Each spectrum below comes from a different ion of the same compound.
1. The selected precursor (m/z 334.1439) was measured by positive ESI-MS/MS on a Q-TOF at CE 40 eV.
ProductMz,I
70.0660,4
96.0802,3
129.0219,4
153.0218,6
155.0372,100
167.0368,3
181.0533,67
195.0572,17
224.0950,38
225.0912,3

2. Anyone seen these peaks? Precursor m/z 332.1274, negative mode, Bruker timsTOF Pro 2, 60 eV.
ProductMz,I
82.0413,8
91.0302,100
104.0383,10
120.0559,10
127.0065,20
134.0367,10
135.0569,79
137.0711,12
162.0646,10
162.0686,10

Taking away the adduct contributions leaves 333.1366 from 334.1439 as [M+H]+; 333.1347 from 332.1274 as [M-H]-.
Assigned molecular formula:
C16H20ClN5O
Formula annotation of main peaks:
from the [M+H]+ precursor, 224.0950 C11H15ClN3+; 181.0533 C9H10ClN2+; 155.0372 C7H8ClN2+; 153.0218 C7H6ClN2+; 129.0219 C5H6ClN2+
In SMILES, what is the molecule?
Cc1cc(O)nc(C(C)N2CCN(c3ncccc3Cl)CC2)n1
Name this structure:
2-{1-[4-(3-chloropyridin-2-yl)piperazin-1-yl]ethyl}-6-methylpyrimidin-4-ol
